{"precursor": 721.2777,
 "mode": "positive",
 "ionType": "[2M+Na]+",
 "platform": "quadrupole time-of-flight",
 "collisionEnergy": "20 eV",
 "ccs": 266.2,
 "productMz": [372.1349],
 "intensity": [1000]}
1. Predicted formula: C17H20FN3O4
